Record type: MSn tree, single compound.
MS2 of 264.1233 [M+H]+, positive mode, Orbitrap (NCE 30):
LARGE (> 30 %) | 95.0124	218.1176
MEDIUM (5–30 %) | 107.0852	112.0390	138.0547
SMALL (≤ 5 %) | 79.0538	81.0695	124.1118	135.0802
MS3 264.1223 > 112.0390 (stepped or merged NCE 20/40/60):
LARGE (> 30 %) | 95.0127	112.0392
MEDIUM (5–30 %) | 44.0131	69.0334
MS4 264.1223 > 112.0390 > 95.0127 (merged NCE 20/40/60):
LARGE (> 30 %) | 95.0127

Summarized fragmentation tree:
C14H18NO4+ -(C9H12O2)-> C5H6NO2+ -(H3N)-> C5H3O2+
1. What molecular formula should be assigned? C14H17NO4
2. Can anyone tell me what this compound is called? 1-(furan-2-carbonyl)-octahydro-1H-indole-2-carboxylic acid
3. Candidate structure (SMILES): O=C(O)C1CC2CCCCC2N1C(=O)c1ccco1
